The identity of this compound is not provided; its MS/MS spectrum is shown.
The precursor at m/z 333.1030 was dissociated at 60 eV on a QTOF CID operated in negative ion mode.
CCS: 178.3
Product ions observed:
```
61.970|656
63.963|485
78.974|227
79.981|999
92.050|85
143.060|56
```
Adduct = [M-H]-
Formula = C15H18N4O3S
Smiles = NS(=O)(=O)C1CCCN(C(=O)c2ccn(-c3ccccc3)n2)C1
Name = 1-(1-phenyl-1H-pyrazole-3-carbonyl)piperidine-3-sulfonamide
